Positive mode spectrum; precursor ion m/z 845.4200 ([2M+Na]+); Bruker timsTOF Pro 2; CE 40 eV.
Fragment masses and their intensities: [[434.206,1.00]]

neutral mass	411.2158
formula	C23H29N3O4
